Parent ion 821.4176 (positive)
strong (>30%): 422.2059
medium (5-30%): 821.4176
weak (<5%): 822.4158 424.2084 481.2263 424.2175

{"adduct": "[2M+Na]+", "formula": "C22H29N3O4", "fragments": "422.2059 C22H29N3NaO4+", "instrument": "Bruker timsTOF Pro 2", "collision_energy": "20 eV", "ccs": "280.3"}
